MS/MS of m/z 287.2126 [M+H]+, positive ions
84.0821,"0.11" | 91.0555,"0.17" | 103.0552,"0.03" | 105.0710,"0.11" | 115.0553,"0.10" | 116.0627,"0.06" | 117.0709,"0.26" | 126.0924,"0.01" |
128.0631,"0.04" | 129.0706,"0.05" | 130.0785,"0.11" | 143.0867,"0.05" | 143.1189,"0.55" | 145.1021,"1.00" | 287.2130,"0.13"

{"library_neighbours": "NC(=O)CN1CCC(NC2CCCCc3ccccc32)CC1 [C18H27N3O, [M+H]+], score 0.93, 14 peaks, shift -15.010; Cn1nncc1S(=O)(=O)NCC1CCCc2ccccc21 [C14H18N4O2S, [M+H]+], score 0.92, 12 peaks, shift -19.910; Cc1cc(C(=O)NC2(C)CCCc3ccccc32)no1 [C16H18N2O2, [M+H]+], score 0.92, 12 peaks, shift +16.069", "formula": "C18H26N2O", "groups": "amide, tertiary amine, benzene ring, piperidine", "name": "N-(1-{6,7,8,9-tetrahydro-5H-benzo[7]annulen-5-yl}piperidin-4-yl)acetamide", "smiles": "CC(=O)NC1CCN(C2CCCCc3ccccc32)CC1", "instrument": "Bruker timsTOF Pro 2", "collision_energy": "20/40/60 eV combined", "ccs": "167.9"}
